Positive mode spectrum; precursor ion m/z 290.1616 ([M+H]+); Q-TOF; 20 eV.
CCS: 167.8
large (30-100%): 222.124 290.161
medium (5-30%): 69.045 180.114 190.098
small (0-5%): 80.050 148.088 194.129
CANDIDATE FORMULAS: C14H19N5O2 (+1.6 ppm), C11H20FN5O3 (-2.4 ppm), C14H27NOS2 (+3.2 ppm), C11H23ClF3N3 (+3.7 ppm), C9H19F4N5O (+6.1 ppm); 11 CHNOPSFCl formulas within 10 ppm
FORMULA: C14H19N5O2
FRAGMENTS: 222.124 C11H16N3O2+, 190.098 C10H12N3O+, 180.114 C9H14N3O+, 80.050 C5H6N+, 69.045 C3H5N2+
GROUPS: methoxy; tertiary amine; pyrrolidine; imidazole
SMILES: COC1CC(c2ncc[nH]2)N(Cc2nc(C3CC3)no2)C1
